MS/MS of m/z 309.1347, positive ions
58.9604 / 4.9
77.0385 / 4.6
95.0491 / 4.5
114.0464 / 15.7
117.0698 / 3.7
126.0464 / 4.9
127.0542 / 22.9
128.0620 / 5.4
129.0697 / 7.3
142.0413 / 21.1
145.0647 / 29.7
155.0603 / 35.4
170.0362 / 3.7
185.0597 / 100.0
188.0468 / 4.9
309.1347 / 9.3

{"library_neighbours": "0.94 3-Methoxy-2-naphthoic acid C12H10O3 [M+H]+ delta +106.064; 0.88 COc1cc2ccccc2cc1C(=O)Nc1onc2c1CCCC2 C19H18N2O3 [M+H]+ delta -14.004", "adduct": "[M+H]+", "formula": "C17H16N4O2", "fragments": "185.0597 C12H9O2+; 145.0647 C10H9O+; 142.0413 C10H6O+; 127.0542 C10H7+; 114.0464 C9H6+", "diagnostic_ions": "77.0385 = phenyl", "smiles": "COc1cc2ccccc2cc1C(=O)N1CC(n2nccn2)C1", "instrument": "Orbitrap ID-X, MSn scans merged into one pseudo-MS2", "collision_energy": "stepped or merged NCE 15/20/30/40/60"}
